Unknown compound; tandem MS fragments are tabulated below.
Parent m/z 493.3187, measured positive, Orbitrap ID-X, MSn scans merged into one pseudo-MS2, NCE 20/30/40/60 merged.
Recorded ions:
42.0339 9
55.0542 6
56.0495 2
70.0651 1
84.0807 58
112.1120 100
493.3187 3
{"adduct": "[M+H]+", "neutral_mass": "492.3100", "precursor_ion": "C29H41N4O3+", "fragments": "112.1120 C7H14N+; 84.0807 C5H10N+; 55.0542 C4H7+; 42.0339 C2H4N+", "diagnostic_ions": "84.0807 = tetrahydropyridinium (piperidine type)", "formula": "C29H40N4O3", "rdbe": "12", "groups": "methoxy; tertiary amine; benzene ring; pyridine; piperidine; pyrrolidine; furan", "smiles": "COc1cc2c(NCC3CCN(C)CC3)cc(-c3ccc(C)o3)nc2cc1OCCCN1CCCC1"}
